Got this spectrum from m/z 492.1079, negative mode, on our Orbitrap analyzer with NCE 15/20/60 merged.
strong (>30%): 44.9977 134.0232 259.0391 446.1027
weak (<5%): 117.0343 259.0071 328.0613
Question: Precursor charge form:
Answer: [M+HCOO]-
Question: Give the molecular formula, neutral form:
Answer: C23H18ClN5O3
Question: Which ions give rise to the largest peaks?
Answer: 446.1027 C23H17ClN5O3-, 259.0391 C12H8ClN4O-, 117.0343 C8H5O-
Question: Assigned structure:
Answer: O=C(NCCn1ncc2c(=O)n(Cc3cccc(Cl)c3)cnc21)c1cc2ccccc2o1
